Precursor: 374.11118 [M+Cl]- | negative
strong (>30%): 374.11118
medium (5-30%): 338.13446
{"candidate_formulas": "C10H21F4N3O5 (+0.1 ppm), C13H23F2N3O3S (-3.1 ppm), C13H20F3N3O4 (+3.5 ppm), C15H21N3O6 (-3.7 ppm), C11H22F5N3OS (+4.1 ppm); 23 CHNOPSFCl formulas within 5 ppm", "formula": "C15H21N3O6", "fragments": "338.13446 C15H20N3O6-", "class": "Benzene and substituted derivatives / Benzoic acids and derivatives", "name": "LM 22A4", "smiles": "c1c(C(=O)NCCO)cc(C(=O)NCCO)cc1C(=O)NCCO", "instrument": "Orbitrap ID-X", "collision_energy": "NCE 20%"}
